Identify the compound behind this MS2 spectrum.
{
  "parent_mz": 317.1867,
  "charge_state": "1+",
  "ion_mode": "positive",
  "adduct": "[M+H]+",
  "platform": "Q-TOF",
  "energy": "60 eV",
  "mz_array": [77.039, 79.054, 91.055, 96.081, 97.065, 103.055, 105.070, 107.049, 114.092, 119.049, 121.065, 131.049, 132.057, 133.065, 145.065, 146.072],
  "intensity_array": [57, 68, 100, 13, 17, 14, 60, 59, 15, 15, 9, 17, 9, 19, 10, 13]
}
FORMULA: C18H24N2O3
SMILES: O=C(NCc1ccccc1OC1CCC1)NC1CC2CCC1O2
NAME: 1-[(2-cyclobutoxyphenyl)methyl]-3-{7-oxabicyclo[2.2.1]heptan-2-yl}urea
